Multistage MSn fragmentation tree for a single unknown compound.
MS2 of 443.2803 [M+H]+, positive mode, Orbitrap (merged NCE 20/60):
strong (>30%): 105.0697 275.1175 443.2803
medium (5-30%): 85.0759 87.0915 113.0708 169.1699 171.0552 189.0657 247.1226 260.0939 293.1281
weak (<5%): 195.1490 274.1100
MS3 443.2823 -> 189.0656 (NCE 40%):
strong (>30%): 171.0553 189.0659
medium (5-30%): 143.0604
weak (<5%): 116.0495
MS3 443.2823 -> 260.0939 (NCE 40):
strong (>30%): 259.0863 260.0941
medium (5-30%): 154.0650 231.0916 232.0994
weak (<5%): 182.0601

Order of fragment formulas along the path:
C28H35N4O+ -(C11H23N2)-> C17H12N2O+
1. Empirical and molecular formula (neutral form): C28H34N4O
2. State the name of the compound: 1-CYCLOHEXYL-4-{1-[(4-METHYLPHENYL)METHYL]-4-(PYRIDIN-4-YL)-1H-PYRROLE-2-CARBONYL}PIPERAZINE
3. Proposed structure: Cc1ccc(Cn2cc(-c3ccncc3)cc2C(=O)N2CCN(C3CCCCC3)CC2)cc1
